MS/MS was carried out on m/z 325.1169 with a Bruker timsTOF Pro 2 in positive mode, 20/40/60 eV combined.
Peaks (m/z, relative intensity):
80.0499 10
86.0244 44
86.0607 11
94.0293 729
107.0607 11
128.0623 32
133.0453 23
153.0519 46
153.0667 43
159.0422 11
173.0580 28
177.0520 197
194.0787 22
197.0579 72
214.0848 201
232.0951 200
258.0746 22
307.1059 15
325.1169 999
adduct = [M+H]+
neutral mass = 324.1086
precursor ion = C16H16F3N2O2+
fragments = 232.0951 C11H13F3NO+, 214.0848 C11H11F3N+, 197.0579 C11H8F3+, 153.0667 C7H9N2O2+, 128.0623 C10H8+, 86.0244 C3H4NO2+
formula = C16H15F3N2O2
rdbe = 9
groups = amide, alcohol, benzene ring, pyrrolidine, trifluoromethyl
smiles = O=C(c1ccc[nH]1)N1CC(O)CC1c1ccc(C(F)(F)F)cc1
